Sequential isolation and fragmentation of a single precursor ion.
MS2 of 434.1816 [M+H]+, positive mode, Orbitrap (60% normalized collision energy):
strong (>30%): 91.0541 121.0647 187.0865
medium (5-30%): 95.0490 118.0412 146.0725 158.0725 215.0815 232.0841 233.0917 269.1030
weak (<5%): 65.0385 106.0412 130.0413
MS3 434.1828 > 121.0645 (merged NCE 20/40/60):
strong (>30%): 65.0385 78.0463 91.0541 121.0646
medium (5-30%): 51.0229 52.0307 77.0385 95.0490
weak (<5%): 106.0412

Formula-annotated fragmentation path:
C23H24N5O4+ -(C15H15N5O3)-> C8H9O+
- Which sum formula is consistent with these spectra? C23H23N5O4
- SMILES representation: CCOc1ccc(-c2cc3c(=O)n(CC(=O)NCc4cccc(OC)c4)ncn3n2)cc1
